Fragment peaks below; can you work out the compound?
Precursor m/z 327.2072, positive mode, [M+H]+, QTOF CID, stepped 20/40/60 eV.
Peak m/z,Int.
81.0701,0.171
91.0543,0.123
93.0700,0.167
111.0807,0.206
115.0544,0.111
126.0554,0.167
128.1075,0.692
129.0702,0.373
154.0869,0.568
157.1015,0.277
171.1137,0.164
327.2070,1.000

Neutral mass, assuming [M+H]+: 327.2072 - 1.0073 = 326.1999 Da.
For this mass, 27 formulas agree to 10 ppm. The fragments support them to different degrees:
C20H26N2O2 +1.5 ppm, 100%
C17H27FN2O3 -2.0 ppm, 75%
C17H30N2O2S -8.8 ppm, 75%
Formula C20H26N2O2 matches the most product ion signal (+1.5 ppm, 9 rings plus double bonds).
Taking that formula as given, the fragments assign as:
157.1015 C12H13+, loss of C8H14N2O2
154.0869 C8H12NO2+, loss of C12H15N
129.0702 C10H9+, loss of C10H18N2O2
128.1075 C7H14NO+, loss of C13H13NO
111.0807 C7H11O+, loss of C13H16N2O
93.0700 C7H9+, loss of C13H18N2O2
81.0701 C6H9+, loss of C14H18N2O2
Proposed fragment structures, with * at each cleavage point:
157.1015 *CC1CC12CCc1ccccc12
154.0869 *C(=O)N1CCC2(CCOC2)C1
129.0702 *CC1(*)CCc2ccccc21
128.1075 *N1CCC2(CCOC2)C1
Spectrum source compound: O=C(NCC1CC12CCc1ccccc12)N1CCC2(CCOC2)C1, C20H26N2O2.
